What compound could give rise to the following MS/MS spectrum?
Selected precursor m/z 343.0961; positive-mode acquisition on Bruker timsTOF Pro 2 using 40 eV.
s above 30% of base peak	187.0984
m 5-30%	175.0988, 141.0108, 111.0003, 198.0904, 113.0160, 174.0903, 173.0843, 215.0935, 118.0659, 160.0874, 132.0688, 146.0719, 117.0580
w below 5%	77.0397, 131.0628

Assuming [M+H]+, what neutral mass results? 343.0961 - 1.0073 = 342.0888 Da.
104 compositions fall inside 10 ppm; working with C17H15ClN4O2 (+1.4 ppm; RDBE 12).
Sub-formulas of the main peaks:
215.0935 C11H11N4O+, loss of C6H5ClO
187.0984 C10H11N4+, loss of C7H5ClO2
141.0108 C7H6ClO+, loss of C10H10N4O
113.0160 C6H6Cl+, loss of C11H10N4O2
111.0003 C6H4Cl+, loss of C11H12N4O2
Which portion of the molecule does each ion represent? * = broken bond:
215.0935 *CC(=O)Nc1ccccc1-c1nncn1C
141.0108 *COc1ccc(Cl)cc1
113.0160 *c1ccc(Cl)cc1
111.0003 *c1ccc(Cl)cc1
Assigned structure C(Oc1ccc(Cl)cc1)C(=O)Nc1ccccc1-c1nncn1C; molecular formula C17H15ClN4O2.
